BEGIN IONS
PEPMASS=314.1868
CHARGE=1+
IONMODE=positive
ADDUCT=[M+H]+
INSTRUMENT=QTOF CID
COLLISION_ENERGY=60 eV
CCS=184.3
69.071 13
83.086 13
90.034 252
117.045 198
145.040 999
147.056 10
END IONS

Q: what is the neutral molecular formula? C18H23N3O2. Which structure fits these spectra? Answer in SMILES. CCCC1CCC(NC(=O)c2nc3ccccc3c(=O)[nH]2)CC1.
